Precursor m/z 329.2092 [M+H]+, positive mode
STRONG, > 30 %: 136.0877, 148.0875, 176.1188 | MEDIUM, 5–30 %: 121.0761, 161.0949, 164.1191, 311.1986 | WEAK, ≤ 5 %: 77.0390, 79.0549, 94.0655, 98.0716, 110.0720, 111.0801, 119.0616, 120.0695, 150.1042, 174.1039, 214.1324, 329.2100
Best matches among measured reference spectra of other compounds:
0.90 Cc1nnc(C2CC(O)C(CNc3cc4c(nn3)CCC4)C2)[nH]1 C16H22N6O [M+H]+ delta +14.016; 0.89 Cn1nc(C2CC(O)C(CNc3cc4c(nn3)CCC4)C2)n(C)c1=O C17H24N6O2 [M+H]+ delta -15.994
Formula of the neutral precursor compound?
C17H24N6O
Give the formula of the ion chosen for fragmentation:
C17H25N6O+
Elucidated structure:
CCc1nnc(C2CC(O)C(CNc3cc4c(nn3)CCC4)C2)[nH]1
MS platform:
Bruker timsTOF Pro 2
Collision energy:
40 eV
Collision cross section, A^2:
187.5
